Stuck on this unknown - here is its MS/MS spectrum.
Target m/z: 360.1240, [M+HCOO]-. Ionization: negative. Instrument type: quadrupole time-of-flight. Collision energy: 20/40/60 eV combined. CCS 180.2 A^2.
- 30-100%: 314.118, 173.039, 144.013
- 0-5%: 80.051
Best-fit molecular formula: C13H21N3O4S
Suggested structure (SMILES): c1(C(=O)NC)cc(S(=O)(=O)N(C)C2(CO)CCC2)cn1C
